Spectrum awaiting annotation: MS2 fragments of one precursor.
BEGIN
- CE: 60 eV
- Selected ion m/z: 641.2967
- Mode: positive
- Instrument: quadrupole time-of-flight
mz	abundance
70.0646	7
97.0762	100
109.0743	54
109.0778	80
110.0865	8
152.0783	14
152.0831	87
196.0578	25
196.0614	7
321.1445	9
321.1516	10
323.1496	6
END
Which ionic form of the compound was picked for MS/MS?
[2M+H]+
Monoisotopic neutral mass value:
320.1449
Q: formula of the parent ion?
C32H37F4N8O2+
Based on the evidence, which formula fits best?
C16H18F2N4O
Identify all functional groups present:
urea; benzene ring; pyrazole; aryl fluoride
Q: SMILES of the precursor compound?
Cc1n[nH]c(C)c1CNC(=O)N1CCc2c(F)cc(F)cc2C1
